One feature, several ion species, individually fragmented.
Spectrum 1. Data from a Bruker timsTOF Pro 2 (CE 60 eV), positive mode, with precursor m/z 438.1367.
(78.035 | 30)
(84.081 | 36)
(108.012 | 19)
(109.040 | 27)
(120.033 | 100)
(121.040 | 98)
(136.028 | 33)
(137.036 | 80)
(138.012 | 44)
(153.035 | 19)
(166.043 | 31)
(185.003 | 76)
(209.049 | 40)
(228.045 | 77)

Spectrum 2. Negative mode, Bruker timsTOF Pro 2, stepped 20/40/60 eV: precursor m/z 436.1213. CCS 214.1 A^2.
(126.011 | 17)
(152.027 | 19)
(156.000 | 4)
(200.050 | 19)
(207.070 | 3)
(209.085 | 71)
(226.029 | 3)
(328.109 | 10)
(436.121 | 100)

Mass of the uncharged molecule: 437.1294 from 438.1367 as [M+H]+, 437.1286 from 436.1213 as [M-H]-.
formula	C19H24ClN5O3S
fragments	from the [M+H]+ precursor, 209.049 C8H9N4OS+; 138.012 C5H4N3S+; 121.040 C6H5N2O+; 84.081 C5H10N+; 78.035 C5H4N+
smiles	CN(C)S(=O)(=O)c1ccc(NC(=O)N2CCC(Nc3ccc(Cl)cc3)CC2)nc1
name	4-[(4-chlorophenyl)amino]-N-[5-(dimethylsulfamoyl)pyridin-2-yl]piperidine-1-carboxamide
